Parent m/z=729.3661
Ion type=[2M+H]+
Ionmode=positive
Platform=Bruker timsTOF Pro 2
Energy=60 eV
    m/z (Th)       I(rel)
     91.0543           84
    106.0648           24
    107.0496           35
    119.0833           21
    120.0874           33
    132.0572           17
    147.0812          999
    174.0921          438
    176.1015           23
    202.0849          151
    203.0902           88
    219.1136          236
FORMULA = C22H24N2O3
PRECURSOR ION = C44H49N4O6+
FRAGMENTS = 219.1136 C12H15N2O2+, 202.0849 C12H12NO2+, 174.0921 C11H12NO+, 147.0812 C10H11O+, 107.0496 C7H7O+, 91.0543 C7H7+
SMILES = O=C(Cc1ccc(NC(=O)C2CC2)cc1)NC1CCCOc2ccccc21
